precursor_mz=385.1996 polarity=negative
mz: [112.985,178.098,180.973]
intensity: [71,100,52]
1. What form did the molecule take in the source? [M-H]-
2. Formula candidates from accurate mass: C10H28FN10O3P (+0.3 ppm), C19H26N6O3 (+0.6 ppm), C16H35FN2O3S2 (-1.1 ppm), C19H34N2O2S2 (+1.8 ppm); 35 CHNOPSFCl formulas within 5 ppm
3. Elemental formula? C19H26N6O3
4. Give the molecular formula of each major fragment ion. 178.098 C9H12N3O-
5. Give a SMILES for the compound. Cn1cc(C2OCCCC2NC(=O)Nc2ccc(N3CCOCC3)nc2)cn1
6. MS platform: Orbitrap ID-X
7. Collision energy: NCE 30%
